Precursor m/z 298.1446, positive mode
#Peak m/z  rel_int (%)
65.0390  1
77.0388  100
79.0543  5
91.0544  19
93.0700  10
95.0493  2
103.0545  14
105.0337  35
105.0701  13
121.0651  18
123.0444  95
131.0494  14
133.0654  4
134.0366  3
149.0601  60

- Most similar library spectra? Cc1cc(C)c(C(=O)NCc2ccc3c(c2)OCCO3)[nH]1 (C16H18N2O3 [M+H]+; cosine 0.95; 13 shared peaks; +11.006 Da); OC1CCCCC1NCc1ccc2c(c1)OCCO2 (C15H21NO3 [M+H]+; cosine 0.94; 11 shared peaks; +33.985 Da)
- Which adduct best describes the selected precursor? [M+H]+
- Monoisotopic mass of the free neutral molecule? 297.1365
- Which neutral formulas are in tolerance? C11H25ClN3O2P (+0.1 ppm), C9H21FN5O3P (+2.4 ppm), C18H19NO3 (+2.8 ppm), C10H23N3O5S (+5.0 ppm), C13H28ClNS2 (+7.2 ppm); 25 CHNOPSFCl formulas within 10 ppm
- Suggest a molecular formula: C18H19NO3
- What's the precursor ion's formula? C18H20NO3+
- Annotated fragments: 149.0601 C9H9O2+; 123.0444 C7H7O2+; 77.0388 C6H5+
- The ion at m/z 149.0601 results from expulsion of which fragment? C9H11NO
- Putative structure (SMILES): Cc1ccc(C(=O)NCc2ccc3c(c2)OCCO3)c(C)c1
- MS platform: Bruker timsTOF Pro 2
- Collision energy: 60 eV
- CCS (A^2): 174.5
